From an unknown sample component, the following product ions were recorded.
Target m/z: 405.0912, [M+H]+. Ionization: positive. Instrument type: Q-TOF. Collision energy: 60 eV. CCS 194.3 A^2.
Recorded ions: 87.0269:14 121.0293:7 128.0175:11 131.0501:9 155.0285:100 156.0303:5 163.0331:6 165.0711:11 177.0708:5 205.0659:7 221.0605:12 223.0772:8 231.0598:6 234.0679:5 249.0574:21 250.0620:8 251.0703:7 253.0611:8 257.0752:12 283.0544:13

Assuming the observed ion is [M+H]+, M is 405.0912 - 1.0073 = 404.0839 Da.
Mass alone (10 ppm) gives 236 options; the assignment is C22H16N2O4S, error +2.1 ppm, RDBE 16.
With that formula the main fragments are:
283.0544 C15H11N2O2S+, loss of C7H6O2
257.0752 C14H13N2OS+, loss of C8H4O3
251.0703 C16H11O3+, loss of C6H6N2OS
234.0679 C16H10O2+, loss of C6H7N2O2S
231.0598 C12H11N2OS+, loss of C10H6O3
221.0605 C15H9O2+, loss of C7H8N2O2S
205.0659 C15H9O+, loss of C7H8N2O3S
155.0285 C6H7N2OS+, loss of C16H10O3
131.0501 C9H7O+, loss of C13H10N2O3S
Rough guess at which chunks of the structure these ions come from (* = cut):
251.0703 *c1oc2ccccc2c(=O)c1C(*)c1cccc(O)c1
231.0598 *C(c1cccc(O)c1)N(*)c1nc(C)c(C)s1
155.0285 *C(=O)N(*)c1nc(C)c(C)s1
The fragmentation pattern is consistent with c1(O)cccc(C2c3c(oc4ccccc4c3=O)C(=O)N2c2nc(C)c(C)s2)c1, formula C22H16N2O4S.
